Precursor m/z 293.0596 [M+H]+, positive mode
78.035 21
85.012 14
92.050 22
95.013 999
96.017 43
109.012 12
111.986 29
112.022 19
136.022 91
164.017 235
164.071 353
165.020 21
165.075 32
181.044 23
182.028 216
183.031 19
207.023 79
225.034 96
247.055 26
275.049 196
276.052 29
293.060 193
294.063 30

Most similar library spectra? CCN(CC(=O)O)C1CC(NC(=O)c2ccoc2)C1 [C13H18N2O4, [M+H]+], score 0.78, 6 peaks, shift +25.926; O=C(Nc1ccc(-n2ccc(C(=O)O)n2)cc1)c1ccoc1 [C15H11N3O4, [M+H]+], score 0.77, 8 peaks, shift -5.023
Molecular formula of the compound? C13H12N2O4S
Assign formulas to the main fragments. 164.071 C9H10NO2+; 164.017 C8H6NOS+; 95.013 C5H3O2+
IHD? 9
Top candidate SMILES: O=C(O)c1csc(C2CCCN2C(=O)c2ccco2)n1
MS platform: Bruker timsTOF Pro 2
Energy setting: stepped 20/40/60 eV
Collision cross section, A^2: 160.4
